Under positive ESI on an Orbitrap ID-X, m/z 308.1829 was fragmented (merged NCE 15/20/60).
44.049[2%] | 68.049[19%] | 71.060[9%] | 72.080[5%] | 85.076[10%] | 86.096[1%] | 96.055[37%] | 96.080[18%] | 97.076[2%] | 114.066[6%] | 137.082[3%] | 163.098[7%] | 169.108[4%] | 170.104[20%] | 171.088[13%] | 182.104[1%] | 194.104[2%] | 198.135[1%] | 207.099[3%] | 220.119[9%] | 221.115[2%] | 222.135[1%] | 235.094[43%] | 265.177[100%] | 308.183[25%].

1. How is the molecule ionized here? [M+H]+
2. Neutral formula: C13H21N7O2
3. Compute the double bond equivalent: 7
4. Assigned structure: CCN(CC)C(=O)CN(C#N)c1nc(OC)nc(N(C)C)n1
